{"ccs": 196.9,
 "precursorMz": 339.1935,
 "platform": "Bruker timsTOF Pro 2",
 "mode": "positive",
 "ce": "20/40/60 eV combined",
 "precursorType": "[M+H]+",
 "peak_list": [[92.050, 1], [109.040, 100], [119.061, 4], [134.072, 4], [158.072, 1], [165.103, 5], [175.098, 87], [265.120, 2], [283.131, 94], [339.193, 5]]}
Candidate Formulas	C10H24ClFN10 (+1.3 ppm), C18H22N6O (+2.1 ppm), C14H30N2O5S (-3.9 ppm), C17H32ClFOS (+4.7 ppm), C15H26N6OS (-7.9 ppm); 35 CHNOPSFCl formulas within 10 ppm
Formula	C18H22N6O
Neutral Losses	C4H8 (butene) to 283.131
Smiles	Cc1cc(C(=O)Nc2cccc(-c3ncn(C)n3)c2)nn1C(C)(C)C
